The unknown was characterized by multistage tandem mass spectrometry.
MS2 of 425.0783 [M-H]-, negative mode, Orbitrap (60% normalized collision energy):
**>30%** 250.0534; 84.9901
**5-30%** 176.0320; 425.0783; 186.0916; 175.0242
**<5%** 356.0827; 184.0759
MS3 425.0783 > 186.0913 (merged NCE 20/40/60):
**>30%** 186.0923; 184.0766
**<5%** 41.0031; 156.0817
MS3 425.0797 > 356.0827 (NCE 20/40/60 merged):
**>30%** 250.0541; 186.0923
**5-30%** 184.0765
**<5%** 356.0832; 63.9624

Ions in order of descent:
C19H16F3N2O4S- -(C7H4F3NO3S)-> C12H12NO-
C19H16F3N2O4S- -(CF3)-> C18H16N2O4S-
Q: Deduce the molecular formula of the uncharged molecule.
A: C19H17F3N2O4S
Q: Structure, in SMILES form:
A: O=C1CCc2cc(S(=O)(=O)Nc3ccc(OC(F)(F)F)cc3)cc3c2N1CCC3
